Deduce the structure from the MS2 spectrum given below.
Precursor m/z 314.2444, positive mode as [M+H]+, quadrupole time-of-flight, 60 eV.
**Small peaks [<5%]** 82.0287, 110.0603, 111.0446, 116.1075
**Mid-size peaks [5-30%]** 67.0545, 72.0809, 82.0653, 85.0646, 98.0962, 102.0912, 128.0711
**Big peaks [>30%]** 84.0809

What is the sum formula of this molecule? C16H31N3O3
Putative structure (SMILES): CC1CN(C(C)(C)CNC(=O)N2CCCC(O)C2)CC(C)O1
Compound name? N-[2-(2,6-dimethylmorpholin-4-yl)-2-methylpropyl]-3-hydroxypiperidine-1-carboxamide
